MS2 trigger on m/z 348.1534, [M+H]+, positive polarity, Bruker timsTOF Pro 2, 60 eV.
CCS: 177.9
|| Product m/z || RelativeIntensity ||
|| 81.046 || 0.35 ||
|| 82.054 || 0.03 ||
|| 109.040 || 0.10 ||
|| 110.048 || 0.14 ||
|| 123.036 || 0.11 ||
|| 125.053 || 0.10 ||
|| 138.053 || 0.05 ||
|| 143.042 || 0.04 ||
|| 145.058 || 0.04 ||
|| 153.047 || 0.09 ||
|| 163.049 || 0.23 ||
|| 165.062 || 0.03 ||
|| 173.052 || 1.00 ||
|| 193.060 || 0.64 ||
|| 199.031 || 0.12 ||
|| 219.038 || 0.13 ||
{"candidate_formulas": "C16H24F2NO3P (-0.2 ppm), C15H20F3N3O3 (+1.3 ppm), C13H22F5N3S (+1.9 ppm), C15H23F2N3O2S (-5.1 ppm); 62 CHNOPSFCl formulas within 10 ppm", "formula": "C15H20F3N3O3", "smiles": "c1(=O)c(NC(=O)NC(C)C2CCOCC2)cccn1CC(F)(F)F"}
